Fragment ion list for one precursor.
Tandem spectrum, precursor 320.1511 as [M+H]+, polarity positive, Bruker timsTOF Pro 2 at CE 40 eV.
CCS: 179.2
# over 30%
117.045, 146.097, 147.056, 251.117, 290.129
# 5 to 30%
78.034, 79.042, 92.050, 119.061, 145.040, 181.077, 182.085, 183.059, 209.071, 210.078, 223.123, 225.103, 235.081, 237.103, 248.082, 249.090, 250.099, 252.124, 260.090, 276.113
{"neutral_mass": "319.1433", "precursor_ion": "C18H18N5O+", "fragments": "252.124 C14H14N5+, 251.117 C16H15N2O+, 225.103 C14H13N2O+, 210.078 C11H8N5+, 209.071 C13H9N2O+, 146.097 C10H12N+, 117.045 C7H5N2+, 79.042 C5H5N+", "formula": "C18H17N5O", "rdbe": "13", "groups": "amide, benzene ring, pyridine", "smiles": "CC1Cc2ccccc2N(C(=O)c2cncc(-n3ccnn3)c2)C1", "name": "3-methyl-1-[5-(1H-1,2,3-triazol-1-yl)pyridine-3-carbonyl]-1,2,3,4-tetrahydroquinoline"}
